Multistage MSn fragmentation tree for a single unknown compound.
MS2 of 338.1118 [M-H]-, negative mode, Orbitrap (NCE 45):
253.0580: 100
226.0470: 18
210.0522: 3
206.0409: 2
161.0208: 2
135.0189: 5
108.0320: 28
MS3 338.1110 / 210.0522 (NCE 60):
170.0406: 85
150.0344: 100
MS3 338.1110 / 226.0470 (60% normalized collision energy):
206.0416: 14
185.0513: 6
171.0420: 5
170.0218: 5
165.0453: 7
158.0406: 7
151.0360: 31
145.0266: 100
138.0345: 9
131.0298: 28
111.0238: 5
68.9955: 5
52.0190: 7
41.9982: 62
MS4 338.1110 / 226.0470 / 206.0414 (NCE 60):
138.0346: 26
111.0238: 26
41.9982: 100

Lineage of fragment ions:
C16H15F3N3O2-, minus C5H8N2O2 gives C11H7F3N-
FORMULA: C16H16F3N3O2
SMILES: c1(C(F)(F)F)ccc(Oc2ccc(NC(=O)CC(C)N)cn2)cc1
